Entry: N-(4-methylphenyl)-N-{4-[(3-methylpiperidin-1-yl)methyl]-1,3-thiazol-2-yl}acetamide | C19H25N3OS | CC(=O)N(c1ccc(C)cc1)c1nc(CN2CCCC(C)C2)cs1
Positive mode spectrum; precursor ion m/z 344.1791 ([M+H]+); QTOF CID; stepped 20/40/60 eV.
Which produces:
mz,intensity
91.055,4
100.022,3
118.066,3
128.017,11
132.079,3
159.092,8
163.033,6
164.040,3
170.084,4
176.053,4
188.041,15
203.064,100
205.063,7
245.075,26
247.078,2
344.179,71
CCS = 179.1
